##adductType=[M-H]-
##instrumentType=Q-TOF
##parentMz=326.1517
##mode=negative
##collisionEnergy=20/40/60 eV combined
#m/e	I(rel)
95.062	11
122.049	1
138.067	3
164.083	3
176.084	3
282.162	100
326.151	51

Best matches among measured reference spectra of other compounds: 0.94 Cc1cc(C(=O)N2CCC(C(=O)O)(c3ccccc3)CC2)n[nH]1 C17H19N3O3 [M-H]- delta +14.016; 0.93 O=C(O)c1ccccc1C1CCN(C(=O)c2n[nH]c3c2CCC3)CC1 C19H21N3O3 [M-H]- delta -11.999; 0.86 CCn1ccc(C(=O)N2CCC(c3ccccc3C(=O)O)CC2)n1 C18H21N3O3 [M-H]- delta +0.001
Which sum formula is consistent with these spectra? C18H21N3O3
How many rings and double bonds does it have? 10
Suggested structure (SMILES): CCc1cc(C(=O)N2CCC(c3ccccc3C(=O)O)CC2)n[nH]1
Name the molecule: 2-[1-(5-ethyl-1H-pyrazole-3-carbonyl)piperidin-4-yl]benzoic acid
